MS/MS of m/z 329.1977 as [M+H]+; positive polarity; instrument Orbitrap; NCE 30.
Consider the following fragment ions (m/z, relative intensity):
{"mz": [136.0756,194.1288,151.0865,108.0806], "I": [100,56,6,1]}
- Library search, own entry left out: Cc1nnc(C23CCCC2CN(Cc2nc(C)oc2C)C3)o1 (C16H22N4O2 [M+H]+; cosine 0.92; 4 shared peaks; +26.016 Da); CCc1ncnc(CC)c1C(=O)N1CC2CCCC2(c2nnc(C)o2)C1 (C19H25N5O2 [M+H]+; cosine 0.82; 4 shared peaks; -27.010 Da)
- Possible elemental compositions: C18H24N4O2 (+1.5 ppm), C15H28ClF3N2 (+3.4 ppm), C10H28N6O4S (+3.5 ppm), C17H29ClN2O2 (-4.1 ppm), C13H25ClN8 (+4.1 ppm); 14 CHNOPSFCl formulas within 5 ppm
- Formula: C18H24N4O2
- Major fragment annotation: 194.1288 C10H16N3O+; 151.0865 C8H11N2O+; 136.0756 C8H10NO+
- Canonical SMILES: COc1ccnc(N2CCN(C(=O)c3cc[nH]c3C(C)C)CC2)c1
